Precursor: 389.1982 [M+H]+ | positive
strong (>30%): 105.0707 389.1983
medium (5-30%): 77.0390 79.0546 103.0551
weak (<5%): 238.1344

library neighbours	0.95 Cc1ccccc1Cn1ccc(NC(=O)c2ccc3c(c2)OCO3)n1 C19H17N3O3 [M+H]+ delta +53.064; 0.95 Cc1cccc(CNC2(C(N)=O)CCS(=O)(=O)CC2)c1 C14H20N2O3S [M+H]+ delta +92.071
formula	C23H24N4O2
diagnostic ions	77.0390 = phenyl
rdbe	14
smiles	c1ccc(C)c(Cn2c(NC(=O)CCc3c(C)noc3C)nc3ccccc32)c1
name	3-(3,5-dimethyl-1,2-oxazol-4-yl)-N-{1-[(2-methylphenyl)methyl]-1H-1,3-benzodiazol-2-yl}propanamide
instrument	Bruker timsTOF Pro 2
collision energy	stepped 20/40/60 eV
ccs	186.1
